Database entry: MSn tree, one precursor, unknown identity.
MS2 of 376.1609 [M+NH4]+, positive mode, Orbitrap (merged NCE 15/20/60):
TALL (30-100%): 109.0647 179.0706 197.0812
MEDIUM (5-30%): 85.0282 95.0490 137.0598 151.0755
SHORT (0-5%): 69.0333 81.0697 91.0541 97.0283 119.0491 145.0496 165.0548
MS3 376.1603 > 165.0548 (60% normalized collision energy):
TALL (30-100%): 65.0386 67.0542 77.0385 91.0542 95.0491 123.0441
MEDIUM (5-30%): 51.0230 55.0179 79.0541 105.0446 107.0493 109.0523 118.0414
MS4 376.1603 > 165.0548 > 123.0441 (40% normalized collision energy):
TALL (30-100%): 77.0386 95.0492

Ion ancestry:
C16H26NO9+ -(C7H17NO6)-> C9H9O3+ -(C2H2O)-> C7H7O2+
Formula: C16H22O9
Class: Organic oxygen compounds > Organooxygen compounds > Carbohydrates and carbohydrate conjugates
Smiles: C(=O)(O)CCc1cccc(OC2OC(CO)C(O)C(O)C2O)c1OC
